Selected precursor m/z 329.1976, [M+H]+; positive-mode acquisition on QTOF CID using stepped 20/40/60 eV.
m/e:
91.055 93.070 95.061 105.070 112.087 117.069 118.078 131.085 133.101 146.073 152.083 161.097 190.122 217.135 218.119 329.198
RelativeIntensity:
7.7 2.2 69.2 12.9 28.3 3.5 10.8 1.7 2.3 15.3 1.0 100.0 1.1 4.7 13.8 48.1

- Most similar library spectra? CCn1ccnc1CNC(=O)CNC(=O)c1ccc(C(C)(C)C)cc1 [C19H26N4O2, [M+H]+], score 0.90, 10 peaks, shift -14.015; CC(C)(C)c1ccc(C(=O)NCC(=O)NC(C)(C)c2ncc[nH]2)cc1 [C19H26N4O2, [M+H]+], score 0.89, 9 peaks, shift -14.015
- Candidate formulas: C18H24N4O2 (+1.2 ppm), C18H32OS2 (+2.6 ppm), C17H29ClN2O2 (-4.4 ppm), C11H29FN6S2 (+7.3 ppm); 31 CHNOPSFCl formulas within 10 ppm
- Which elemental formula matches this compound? C18H24N4O2
- What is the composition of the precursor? C18H25N4O2+
- Assigned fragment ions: 218.119 C13H16NO2+, 161.097 C11H13O+, 118.078 C9H10+, 112.087 C5H10N3+, 95.061 C5H7N2+
- Output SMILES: CC(NC(=O)CNC(=O)c1ccc(C(C)(C)C)cc1)c1ncc[nH]1
